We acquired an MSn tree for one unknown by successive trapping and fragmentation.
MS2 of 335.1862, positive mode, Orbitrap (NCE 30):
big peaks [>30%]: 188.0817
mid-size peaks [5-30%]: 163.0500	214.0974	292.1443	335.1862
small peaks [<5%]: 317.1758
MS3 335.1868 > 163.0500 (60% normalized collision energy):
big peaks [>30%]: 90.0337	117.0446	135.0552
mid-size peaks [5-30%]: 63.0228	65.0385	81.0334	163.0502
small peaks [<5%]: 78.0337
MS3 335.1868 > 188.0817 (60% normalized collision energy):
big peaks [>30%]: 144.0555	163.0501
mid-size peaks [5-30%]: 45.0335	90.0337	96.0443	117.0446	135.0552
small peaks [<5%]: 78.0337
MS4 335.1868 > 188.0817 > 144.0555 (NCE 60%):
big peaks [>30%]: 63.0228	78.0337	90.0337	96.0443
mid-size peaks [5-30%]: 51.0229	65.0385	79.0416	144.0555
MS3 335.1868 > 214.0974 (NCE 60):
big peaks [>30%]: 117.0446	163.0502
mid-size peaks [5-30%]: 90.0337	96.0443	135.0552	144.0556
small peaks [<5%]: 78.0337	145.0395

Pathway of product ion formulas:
C20H23N4O+ -(C10H13N)-> C10H10N3O+ -(C2H4O)-> C8H6N3+
C20H23N4O+ -(C8H11N)-> C12H12N3O+
{"adduct": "[M+H]+", "formula": "C20H22N4O", "smiles": "Cc1ccc(C)c(N2CCN(C(=O)c3cn4ccccc4n3)CC2)c1", "name": "1-(2,5-DIMETHYLPHENYL)-4-{IMIDAZO[1,2-A]PYRIDINE-2-CARBONYL}PIPERAZINE"}
